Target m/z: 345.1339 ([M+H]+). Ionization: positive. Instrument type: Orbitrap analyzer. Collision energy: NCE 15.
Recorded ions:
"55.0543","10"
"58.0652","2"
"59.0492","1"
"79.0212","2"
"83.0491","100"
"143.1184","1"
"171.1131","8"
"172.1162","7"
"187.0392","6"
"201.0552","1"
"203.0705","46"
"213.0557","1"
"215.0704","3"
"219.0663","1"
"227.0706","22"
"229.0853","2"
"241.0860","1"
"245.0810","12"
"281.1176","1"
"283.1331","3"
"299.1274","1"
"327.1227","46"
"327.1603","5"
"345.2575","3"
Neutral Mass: 344.1260
Precursor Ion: C19H21O6+
Fragments: 327.1227 C19H19O5+, 245.0810 C14H13O4+, 227.0706 C14H11O3+, 215.0704 C13H11O3+, 203.0705 C12H11O3+, 187.0392 C11H7O3+, 83.0491 C5H7O+, 55.0543 C4H7+
Neutral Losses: H2O (water) to 327.1227
Formula: C19H20O6
Rdbe: 10
Class: Coumarins and derivatives / Pyranocoumarins
Np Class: Shikimates and Phenylpropanoids; Coumarins; Pyranocoumarins
Groups: ester, alcohol, benzene ring
Name: Qianhucoumarin A
Smiles: CC=C(C)C(=O)OC1c2c(ccc3ccc(=O)oc23)OC(C)(C)C1O
